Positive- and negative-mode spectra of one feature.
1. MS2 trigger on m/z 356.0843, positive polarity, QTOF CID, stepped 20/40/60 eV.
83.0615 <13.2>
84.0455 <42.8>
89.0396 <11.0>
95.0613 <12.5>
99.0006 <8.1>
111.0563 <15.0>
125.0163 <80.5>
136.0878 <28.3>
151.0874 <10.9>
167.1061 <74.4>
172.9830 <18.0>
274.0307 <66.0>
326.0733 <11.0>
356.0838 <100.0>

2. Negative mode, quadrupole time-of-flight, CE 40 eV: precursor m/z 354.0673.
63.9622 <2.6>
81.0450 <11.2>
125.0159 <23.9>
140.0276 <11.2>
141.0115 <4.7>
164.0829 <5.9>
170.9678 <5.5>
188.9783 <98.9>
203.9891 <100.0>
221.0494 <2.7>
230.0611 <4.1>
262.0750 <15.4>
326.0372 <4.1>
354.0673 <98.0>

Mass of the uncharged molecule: 355.0770 from 356.0843 as [M+H]+; 355.0746 from 354.0673 as [M-H]-.
{"formula": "C15H18ClN3O3S", "fragments": "from the [M+H]+ precursor, 274.0307 C11H13ClNO3S+, 172.9830 C7H6ClOS+, 136.0878 C7H10N3+, 111.0563 C5H7N2O+, 84.0455 C4H6NO+", "smiles": "Cc1c(Cl)cccc1S(=O)(=O)NC1CCOC1c1cnn(C)c1"}
